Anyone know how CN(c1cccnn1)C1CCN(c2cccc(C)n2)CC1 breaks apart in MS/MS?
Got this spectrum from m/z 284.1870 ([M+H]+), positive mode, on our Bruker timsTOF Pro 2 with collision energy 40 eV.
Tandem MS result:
| m/z | rel. int. | ion |
|---|---|---|
| 121.077 | 100 | C7H9N2+ |
| 147.092 | 21 | C9H11N2+ |
| 92.050 | 16 | C6H6N+ |
| 175.124 | 13 | C11H15N2+ |
| 173.108 | 5 | C11H13N2+ |
| 160.100 | 2 | C10H12N2+ |
